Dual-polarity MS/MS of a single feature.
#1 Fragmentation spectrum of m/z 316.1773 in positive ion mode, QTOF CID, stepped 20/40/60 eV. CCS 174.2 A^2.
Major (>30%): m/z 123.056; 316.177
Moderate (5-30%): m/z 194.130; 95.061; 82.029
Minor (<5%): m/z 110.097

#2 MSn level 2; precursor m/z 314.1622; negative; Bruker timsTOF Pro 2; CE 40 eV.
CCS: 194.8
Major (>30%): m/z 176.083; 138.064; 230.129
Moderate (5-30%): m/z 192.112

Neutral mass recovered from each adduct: 315.1700 from 316.1773 as [M+H]+; 315.1695 from 314.1622 as [M-H]-.
Q: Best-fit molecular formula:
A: C16H21N5O2
Q: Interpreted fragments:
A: from the [M-H]- precursor, 230.129 C13H16N3O-; 176.083 C9H10N3O-
Q: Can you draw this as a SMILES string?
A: C12(c3nc(C)no3)CCCC1CN(C(=O)c1nc(C)[nH]c1C)C2
